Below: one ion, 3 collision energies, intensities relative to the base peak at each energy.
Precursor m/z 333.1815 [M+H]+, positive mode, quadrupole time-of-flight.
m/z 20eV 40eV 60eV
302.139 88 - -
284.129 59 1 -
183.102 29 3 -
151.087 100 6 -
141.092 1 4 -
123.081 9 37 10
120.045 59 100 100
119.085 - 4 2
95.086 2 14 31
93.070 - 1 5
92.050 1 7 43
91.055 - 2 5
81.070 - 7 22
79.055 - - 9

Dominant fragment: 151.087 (C8H11N2O+) at low energy, 120.045 (C7H6NO+) at high energy.
fragments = 302.139 C17H20NO4+; 284.129 C17H18NO3+; 183.102 C10H15O3+; 151.087 C8H11N2O+; 123.081 C8H11O+; 120.045 C7H6NO+; 95.086 C7H11+; 92.050 C6H6N+
formula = C18H24N2O4
smiles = CNC(=O)c1ccccc1NC(=O)CC1(CC(=O)O)CCCCC1
